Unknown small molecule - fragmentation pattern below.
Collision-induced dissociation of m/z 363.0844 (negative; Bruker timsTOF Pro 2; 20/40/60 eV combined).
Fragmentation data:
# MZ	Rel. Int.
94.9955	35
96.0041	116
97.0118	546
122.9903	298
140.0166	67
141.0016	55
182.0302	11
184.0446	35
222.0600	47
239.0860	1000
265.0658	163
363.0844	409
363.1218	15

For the [M-H]- case the neutral comes to 363.0844 + 1.0073 = 364.0917 Da.
Considering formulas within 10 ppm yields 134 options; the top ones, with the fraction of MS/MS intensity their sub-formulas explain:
C15H14F2N6OS -0.3 ppm, 100%
C17H20N2O3S2 +0.4 ppm, 100%
C14H16ClF3N4O2 +0.8 ppm, 100%
C13H16F3N4O3P +1.3 ppm, 100%
C12H12F4N6O3 +2.7 ppm, 100%
Both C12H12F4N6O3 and C17H20N2O3S2 rationalize the MS/MS pattern to the same extent, and the correct formula is C17H20N2O3S2 (+0.4 ppm, RDBE 9).
Given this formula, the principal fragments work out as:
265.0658 C12H13N2O3S-, loss of C5H6S
239.0860 C11H15N2O2S-, loss of C6H4OS
222.0600 C11H12NO2S-, loss of C6H7NOS
140.0166 C6H6NOS-, loss of C11H13NO2S
122.9903 C6H3OS-, loss of C11H16N2O2S
97.0118 C5H5S-, loss of C12H14N2O3S
96.0041 C5H4S-, loss of C12H15N2O3S
Substructure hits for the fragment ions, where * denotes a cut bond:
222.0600 *CC1CN(C(=O)Cc2cccs2)CCO1
140.0166 *NC(=O)Cc1cccs1
Best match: O=C(Cc1cccs1)NCC1CN(C(=O)Cc2cccs2)CCO1 [C17H20N2O3S2]
